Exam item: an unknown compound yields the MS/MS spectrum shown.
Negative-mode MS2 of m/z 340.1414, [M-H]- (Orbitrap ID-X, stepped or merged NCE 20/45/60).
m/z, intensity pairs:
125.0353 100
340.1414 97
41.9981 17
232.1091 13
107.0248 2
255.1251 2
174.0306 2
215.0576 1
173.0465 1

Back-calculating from [M-H]-, 340.1414 + 1.0073 yields a neutral mass of 341.1487 Da.
Of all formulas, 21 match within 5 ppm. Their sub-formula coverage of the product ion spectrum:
C17H19N5O3 -0.3 ppm, 100%
C12H20ClN9O +2.2 ppm, 100%
C11H20N9O2P +2.7 ppm, 100%
Rather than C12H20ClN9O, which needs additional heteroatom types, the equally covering C17H19N5O3 is selected (-0.3 ppm, RDBE 11).
Observed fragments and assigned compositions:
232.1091 C12H14N3O2-, loss of C5H4N2O
41.9981 CNO-, loss of C16H18N4O2; cyanate
Which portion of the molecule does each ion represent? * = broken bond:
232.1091 *n1nc(-c2ccco2)cc1NC(=O)C(C)(C)C
Annotated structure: N-(3-(furan-2-yl)-1-(4-methyl-6-oxo-1,6-dihydropyrimidin-2-yl)-1H-pyrazol-5-yl)pivalamide (C17H19N5O3), Cc1cc(=O)nc(-n2nc(-c3ccco3)cc2NC(=O)C(C)(C)C)[nH]1
